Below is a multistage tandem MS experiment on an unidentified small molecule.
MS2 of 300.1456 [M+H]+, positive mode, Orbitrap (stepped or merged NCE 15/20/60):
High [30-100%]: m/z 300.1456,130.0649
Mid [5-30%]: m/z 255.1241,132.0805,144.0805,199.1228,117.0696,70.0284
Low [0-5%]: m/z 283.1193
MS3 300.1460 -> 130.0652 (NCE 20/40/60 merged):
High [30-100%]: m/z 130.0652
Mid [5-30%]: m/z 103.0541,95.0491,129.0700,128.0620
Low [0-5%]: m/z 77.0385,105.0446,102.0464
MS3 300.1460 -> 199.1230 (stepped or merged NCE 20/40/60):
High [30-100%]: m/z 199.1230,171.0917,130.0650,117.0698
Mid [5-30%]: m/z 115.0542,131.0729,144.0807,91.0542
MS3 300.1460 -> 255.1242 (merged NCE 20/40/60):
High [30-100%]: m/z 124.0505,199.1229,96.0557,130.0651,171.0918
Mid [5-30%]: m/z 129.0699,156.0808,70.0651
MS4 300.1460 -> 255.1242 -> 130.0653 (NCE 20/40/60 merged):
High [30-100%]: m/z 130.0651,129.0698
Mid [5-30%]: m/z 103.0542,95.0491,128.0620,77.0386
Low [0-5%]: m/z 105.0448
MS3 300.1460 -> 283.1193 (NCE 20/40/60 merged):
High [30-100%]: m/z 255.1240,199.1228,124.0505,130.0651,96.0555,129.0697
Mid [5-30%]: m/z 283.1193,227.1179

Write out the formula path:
C15H18N5O2+ -(C6H10N4O2)-> C9H8N+
C15H18N5O2+ -(CH3NO)-> C14H15N4O+ -(C5H7N3O)-> C9H8N+
C15H18N5O2+ -(H3N)-> C15H15N4O2+
Assigned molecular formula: C15H17N5O2. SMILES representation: CCn1nncc1C(=O)N1Cc2ccccc2CC1C(N)=O.
